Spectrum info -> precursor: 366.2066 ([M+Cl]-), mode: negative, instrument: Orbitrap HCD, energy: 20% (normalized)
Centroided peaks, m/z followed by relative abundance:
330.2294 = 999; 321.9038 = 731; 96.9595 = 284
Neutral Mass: 331.2372
Formula: C18H29N5O
Groups: tertiary amine; urea; piperidine; pyrrolidine; pyrimidine
Smiles: CC(C)(C)c1ncc(NC(=O)N2CCCC(N3CCCC3)C2)cn1
